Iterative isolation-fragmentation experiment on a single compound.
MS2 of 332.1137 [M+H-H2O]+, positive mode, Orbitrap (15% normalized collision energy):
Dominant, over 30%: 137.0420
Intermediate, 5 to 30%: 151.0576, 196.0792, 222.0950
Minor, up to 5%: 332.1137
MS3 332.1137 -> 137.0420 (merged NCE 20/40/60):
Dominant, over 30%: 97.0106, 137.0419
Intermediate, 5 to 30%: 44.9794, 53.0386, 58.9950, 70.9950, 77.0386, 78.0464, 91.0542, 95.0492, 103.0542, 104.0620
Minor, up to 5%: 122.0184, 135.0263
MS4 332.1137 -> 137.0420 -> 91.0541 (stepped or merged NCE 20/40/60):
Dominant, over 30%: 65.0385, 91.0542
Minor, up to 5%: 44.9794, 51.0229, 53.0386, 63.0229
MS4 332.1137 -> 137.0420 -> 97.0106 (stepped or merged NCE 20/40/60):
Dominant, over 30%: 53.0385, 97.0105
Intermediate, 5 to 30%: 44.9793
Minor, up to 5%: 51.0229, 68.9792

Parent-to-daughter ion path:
C18H22NOS2+ -(C10H13NOS)-> C8H9S+ -(CH2S)-> C7H7+
C18H22NOS2+ -(C10H13NOS)-> C8H9S+ -(C3H4)-> C5H5S+
{"formula": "C18H23NO2S2", "smiles": "C(=O)(NCCc1ccc(C(C)O)s1)C1(c2cccs2)CCCC1"}
